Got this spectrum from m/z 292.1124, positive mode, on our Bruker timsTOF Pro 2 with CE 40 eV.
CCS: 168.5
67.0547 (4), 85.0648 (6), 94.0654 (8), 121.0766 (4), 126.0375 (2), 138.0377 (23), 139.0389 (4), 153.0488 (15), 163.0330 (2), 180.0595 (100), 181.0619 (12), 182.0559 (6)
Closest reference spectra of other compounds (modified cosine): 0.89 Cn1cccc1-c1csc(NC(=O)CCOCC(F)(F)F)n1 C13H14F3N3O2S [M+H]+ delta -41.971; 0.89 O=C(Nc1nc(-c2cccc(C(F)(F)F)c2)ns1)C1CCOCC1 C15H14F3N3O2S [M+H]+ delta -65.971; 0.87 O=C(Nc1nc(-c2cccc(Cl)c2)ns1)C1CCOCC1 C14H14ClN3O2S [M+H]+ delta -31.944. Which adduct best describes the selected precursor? [M+H]+. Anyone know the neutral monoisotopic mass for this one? 291.1041. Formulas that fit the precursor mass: C14H17N3O2S (+3.4 ppm), C8H19F2N3O4S (-4.5 ppm), C11H21ClF3NS (+5.5 ppm), C11H13N7O3 (-9.8 ppm); 36 CHNOPSFCl formulas within 10 ppm. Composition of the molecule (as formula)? C14H17N3O2S. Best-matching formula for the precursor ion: C14H18N3O2S+. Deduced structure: Cn1cccc1-c1csc(NC(=O)C2CCOCC2)n1. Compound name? N-[4-(1-methyl-1H-pyrrol-2-yl)-1,3-thiazol-2-yl]oxane-4-carboxamide.
